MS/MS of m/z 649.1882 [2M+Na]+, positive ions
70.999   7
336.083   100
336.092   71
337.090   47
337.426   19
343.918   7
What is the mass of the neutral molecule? 313.0984. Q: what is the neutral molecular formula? C14H19NO5S. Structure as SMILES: COCc1csc(C(=O)NC2(CC(=O)O)CCOCC2)c1. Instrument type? Bruker timsTOF Pro 2. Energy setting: 40 eV. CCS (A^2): 239.3.
